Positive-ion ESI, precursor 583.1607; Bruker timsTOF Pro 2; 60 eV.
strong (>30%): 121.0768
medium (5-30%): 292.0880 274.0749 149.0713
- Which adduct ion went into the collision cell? [2M+H]+
- What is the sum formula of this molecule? C14H14ClN3O2
- Key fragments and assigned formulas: 274.0749 C14H13ClN3O+; 149.0713 C8H9N2O+; 121.0768 C7H9N2+
- Any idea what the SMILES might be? C1CC(C(=O)Nc2ccc(O)c(Cl)c2)Cc2[nH]ncc21
